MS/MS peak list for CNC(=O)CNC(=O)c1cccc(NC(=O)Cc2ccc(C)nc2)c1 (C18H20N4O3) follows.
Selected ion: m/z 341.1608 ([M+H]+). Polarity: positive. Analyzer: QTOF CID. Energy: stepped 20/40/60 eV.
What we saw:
strong (>30%): 253.098 [C15H13N2O2+] 310.119 [C17H16N3O3+] 341.162 [C18H21N4O3+]
medium (5-30%): 106.066 [C7H8N+] 107.073 [C7H9N+] 134.061 [C8H8NO+] 170.097 183.070 197.108 [C13H13N2+] 198.093 225.103 [C14H13N2O+] 266.130 [C16H16N3O+] 282.125 [C16H16N3O2+]
weak (<5%): 92.050 [C6H6N+] 182.087 [C12H10N2+] 211.088 [C13H11N2O+]
